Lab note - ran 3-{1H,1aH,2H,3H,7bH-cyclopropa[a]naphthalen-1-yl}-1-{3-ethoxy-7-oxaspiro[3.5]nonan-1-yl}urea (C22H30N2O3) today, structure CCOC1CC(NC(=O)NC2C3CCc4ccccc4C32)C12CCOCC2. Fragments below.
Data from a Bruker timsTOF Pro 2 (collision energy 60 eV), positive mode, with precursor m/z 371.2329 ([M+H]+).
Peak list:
strong (>30%): 128.0625 [C10H8+] 143.0858 [C11H11+]
medium (5-30%): 127.0547 [C10H7+] 77.0388 [C6H5+] 91.0545 [C7H7+] 93.0700 [C7H9+] 115.0547 [C9H7+] 79.0548 [C6H7+]
Collision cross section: 188.2
